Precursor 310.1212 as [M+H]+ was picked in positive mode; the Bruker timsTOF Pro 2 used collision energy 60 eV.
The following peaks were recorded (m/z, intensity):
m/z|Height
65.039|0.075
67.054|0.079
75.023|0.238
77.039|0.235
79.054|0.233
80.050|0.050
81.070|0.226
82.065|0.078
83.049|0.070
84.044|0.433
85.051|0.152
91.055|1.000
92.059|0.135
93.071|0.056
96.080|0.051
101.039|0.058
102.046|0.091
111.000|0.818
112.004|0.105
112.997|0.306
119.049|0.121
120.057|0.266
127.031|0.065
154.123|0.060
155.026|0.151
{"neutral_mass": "309.1132", "precursor_ion": "C16H21ClNO3+", "formula": "C16H20ClNO3", "rdbe": "7", "smiles": "CC(Oc1cccc(Cl)c1)C(=O)N1CC2(CCOCC2)C1"}
